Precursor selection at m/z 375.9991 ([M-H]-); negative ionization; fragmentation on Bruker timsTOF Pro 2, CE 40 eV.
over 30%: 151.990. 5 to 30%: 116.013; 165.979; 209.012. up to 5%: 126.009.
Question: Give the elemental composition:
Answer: C16H12ClN3O2S2
Question: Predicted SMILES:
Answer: CNC(=O)c1ccc(NC(=O)c2cnc(-c3ccsc3)s2)c(Cl)c1
